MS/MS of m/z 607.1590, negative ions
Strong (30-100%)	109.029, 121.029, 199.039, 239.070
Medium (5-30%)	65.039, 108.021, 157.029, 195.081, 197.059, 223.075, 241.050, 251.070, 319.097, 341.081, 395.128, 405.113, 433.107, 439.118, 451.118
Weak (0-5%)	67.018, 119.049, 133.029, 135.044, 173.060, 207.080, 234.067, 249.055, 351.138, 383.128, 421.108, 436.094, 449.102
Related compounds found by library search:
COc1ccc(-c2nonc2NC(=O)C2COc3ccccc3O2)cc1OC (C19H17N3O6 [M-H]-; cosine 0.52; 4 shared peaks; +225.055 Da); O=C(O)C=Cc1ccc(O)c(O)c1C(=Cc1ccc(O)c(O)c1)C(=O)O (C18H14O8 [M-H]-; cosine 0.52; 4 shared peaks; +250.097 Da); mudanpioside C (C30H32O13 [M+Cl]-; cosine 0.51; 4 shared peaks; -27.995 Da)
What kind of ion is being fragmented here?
[M+HCOO]-
What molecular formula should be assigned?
C34H26O8
PRECURSOR_FORMULA:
C35H27O10-
The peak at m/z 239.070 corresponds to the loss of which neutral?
C20H16O7
Which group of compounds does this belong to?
2-arylbenzofuran flavonoids
Biosynthesis-based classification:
Shikimates and Phenylpropanoids; Isoflavonoids
Best-matching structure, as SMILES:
CC1=CC2c3c(O)cc(-c4cc5ccc(O)cc5o4)cc3OC3(c4ccc(O)cc4O)Oc4cc(O)ccc4C(C1)C23
Name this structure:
Albanol A
Most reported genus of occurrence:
Morus
Which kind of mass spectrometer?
Orbitrap ID-X
Which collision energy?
NCE 60%
